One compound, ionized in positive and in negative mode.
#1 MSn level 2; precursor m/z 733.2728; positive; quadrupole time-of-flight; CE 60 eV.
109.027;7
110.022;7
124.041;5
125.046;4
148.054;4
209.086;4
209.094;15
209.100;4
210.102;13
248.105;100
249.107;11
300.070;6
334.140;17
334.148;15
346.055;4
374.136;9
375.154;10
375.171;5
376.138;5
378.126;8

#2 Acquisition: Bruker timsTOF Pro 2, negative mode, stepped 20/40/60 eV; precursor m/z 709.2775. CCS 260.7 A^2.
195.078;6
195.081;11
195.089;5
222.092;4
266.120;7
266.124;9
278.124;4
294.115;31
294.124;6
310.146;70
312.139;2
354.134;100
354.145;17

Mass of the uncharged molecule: 355.1418 from 733.2728 as [2M+Na]+; 355.1424 from 709.2775 as [2M-H]-.
Elemental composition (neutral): C20H21NO5
Product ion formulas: from the [2M+Na]+ precursor, 334.140 C19H21NNaO3+, 248.105 C15H15NNaO+, 124.041 C6H6NO2+, 110.022 C3H5NNaO2+
Suggested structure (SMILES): COC(C)(C(=O)O)C(=O)NCc1ccc(-c2ccc3c(c2)CCO3)cc1
